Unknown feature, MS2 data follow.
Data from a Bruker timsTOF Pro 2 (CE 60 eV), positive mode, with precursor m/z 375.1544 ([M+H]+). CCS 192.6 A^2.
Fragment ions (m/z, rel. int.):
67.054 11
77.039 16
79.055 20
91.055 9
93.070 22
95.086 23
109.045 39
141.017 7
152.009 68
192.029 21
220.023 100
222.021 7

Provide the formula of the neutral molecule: C20H23FN2O2S
Substructures: amide; benzene ring; thiazole; aryl fluoride
Q: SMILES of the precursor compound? c1(Cc2ccccc2F)nc(C(=O)NC2CCOC3(CCCC3)C2)cs1
